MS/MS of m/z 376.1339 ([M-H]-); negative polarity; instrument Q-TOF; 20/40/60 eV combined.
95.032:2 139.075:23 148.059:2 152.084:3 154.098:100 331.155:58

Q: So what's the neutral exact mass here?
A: 377.1409
Q: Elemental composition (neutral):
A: C18H23N3O4S
Q: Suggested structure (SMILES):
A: CCS(=O)(=O)N1CCC(C(=O)NCc2cc(-c3ccccc3)no2)CC1
Q: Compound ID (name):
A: 1-(ethanesulfonyl)-N-[(3-phenyl-1,2-oxazol-5-yl)methyl]piperidine-4-carboxamide
